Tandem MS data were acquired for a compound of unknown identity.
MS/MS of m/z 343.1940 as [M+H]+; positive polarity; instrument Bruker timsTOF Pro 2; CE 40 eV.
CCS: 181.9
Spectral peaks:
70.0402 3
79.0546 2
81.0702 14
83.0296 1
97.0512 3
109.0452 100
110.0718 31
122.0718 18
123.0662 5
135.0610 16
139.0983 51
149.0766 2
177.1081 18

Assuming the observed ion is [M+H]+, M is 343.1940 - 1.0073 = 342.1867 Da.
Formula: C19H23FN4O, +3.3 ppm, RDBE 10 (one of 40 candidates at 10 ppm).
Top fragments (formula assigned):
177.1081 C12H14F+, loss of C7H10N4O
139.0983 C6H11N4+, loss of C13H13FO
122.0718 C6H8N3+, loss of C13H16FNO
110.0718 C5H8N3+, loss of C14H16FNO
109.0452 C7H6F+, loss of C12H18N4O; fluorobenzyl
Substructures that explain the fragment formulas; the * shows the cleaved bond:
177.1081 *C1(c2cccc(F)c2)CCCCC1
139.0983 *NCc1nncn1C1CC1
122.0718 *Cc1nncn1C1CC1
110.0718 *c1nncn1C1CC1
The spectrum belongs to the C19H23FN4O compound O=C(NCc1nncn1C1CC1)C1(c2cccc(F)c2)CCCCC1.
